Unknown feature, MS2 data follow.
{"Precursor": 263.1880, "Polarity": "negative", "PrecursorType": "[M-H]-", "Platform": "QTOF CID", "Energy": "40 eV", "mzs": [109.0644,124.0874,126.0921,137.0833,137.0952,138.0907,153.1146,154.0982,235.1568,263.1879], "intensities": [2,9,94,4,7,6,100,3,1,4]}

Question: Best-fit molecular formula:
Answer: C14H24N4O
Question: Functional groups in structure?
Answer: amide
Question: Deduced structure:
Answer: CC(C)(C)c1nc(CNC(=O)CCC2CCC2)n[nH]1
